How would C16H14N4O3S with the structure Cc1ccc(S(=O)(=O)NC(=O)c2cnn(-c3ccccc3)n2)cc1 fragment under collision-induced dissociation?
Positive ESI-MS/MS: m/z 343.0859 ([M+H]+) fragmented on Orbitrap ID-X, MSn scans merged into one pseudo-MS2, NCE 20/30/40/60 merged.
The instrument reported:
```text
[155.0165,100];
[91.0540,76];
[109.0647,43];
[172.0510,40];
[119.0604,26];
[58.0652,26];
[190.0617,26];
[65.0385,18]
```
